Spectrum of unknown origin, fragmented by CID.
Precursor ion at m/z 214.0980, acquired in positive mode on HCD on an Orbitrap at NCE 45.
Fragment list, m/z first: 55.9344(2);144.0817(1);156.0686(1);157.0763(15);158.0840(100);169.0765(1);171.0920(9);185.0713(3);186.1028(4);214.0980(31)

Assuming [M+H]+, subtracting the adduct gives 214.0980 - 1.0073 = 213.0907 Da for the neutral.
Within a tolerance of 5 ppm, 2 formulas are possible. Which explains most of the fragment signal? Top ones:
C12H11N3O +2.4 ppm, 98%
C9H12FN3O2 -3.0 ppm, 0%
Of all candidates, C12H11N3O explains the product ions best (+2.4 ppm, RDBE 9).
Subformula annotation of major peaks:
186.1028 C11H12N3+, loss of carbon monoxide (CO)
185.0713 C11H9N2O+, loss of CH3N
171.0920 C11H11N2+, loss of isocyanic acid (CHNO)
158.0840 C10H10N2+, loss of C2H2NO
157.0763 C10H9N2+, loss of C2H3NO
Compound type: Organoheterocyclic compounds > Pyrrolopyridines
Assigned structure O=C1NCCc2[nH]c(-c3ccncc3)cc21; molecular formula C12H11N3O.
